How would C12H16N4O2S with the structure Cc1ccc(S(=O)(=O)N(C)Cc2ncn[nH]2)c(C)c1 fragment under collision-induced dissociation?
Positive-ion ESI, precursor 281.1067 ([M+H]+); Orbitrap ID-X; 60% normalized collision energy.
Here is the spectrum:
HIGH [> 30 %]: 105.0695 [C8H9+],79.0539. MID [5–30 %]: 123.0801,103.0538 [C8H7+],100.0501,95.0488,83.0474 [C3H5N3+]. LOW [≤ 5 %]: 77.0382 [C6H5+].
